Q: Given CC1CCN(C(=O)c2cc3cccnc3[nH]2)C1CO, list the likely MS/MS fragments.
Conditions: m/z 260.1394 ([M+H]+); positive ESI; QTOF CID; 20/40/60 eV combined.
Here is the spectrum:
90.0350(0.20) C6H4N+
98.0976(0.18) C6H12N+
116.1082(0.07) C6H14NO+
117.0458(0.54) C7H5N2+
145.0406(1.00) C8H5N2O+
163.0509(0.05)
242.1297(0.08) C14H16N3O+
260.1398(0.26) C14H18N3O2+
Ion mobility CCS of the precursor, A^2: 161.8
